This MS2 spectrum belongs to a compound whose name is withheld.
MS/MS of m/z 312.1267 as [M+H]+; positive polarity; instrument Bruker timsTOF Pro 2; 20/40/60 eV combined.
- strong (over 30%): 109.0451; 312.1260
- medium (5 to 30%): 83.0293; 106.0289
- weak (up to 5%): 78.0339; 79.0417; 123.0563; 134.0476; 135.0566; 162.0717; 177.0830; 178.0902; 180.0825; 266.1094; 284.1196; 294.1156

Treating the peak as [M+H]+ leaves a neutral of 312.1267 - 1.0073 = 311.1194 Da.
Formula: C16H14FN5O, +3.8 ppm, RDBE 12 (one of 36 candidates at 10 ppm).
Main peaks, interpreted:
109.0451 C7H6F+, loss of C9H9N5O; fluorobenzyl
106.0289 C6H4NO+, loss of C10H11FN4
Rough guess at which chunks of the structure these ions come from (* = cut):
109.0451 *Cc1ccccc1F
106.0289 *C(=O)c1cccnc1
Verdict: Cc1c(NC(=O)c2cccnc2)nnn1Cc1ccccc1F (formula C16H14FN5O).
